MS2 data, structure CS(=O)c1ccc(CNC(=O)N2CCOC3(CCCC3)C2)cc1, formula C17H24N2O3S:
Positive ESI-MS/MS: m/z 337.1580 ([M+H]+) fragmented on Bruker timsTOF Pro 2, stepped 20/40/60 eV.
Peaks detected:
**major [30-100%]** 142.123
**moderate [5-30%]** 79.055, 81.070, 107.050, 153.037, 170.064, 196.043, 257.096, 322.135, 337.158
